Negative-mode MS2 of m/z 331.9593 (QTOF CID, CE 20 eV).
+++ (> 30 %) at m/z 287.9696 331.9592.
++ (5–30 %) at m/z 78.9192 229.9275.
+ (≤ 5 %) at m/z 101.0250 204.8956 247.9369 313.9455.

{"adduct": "[M-H]-", "formula": "C11H12BrNO4S", "fragments": "287.9696 C10H11BrNO2S-; 229.9275 C7H5BrNOS-; 78.9192 Br-", "smiles": "O=C(O)CC1COCCN1C(=O)c1csc(Br)c1"}
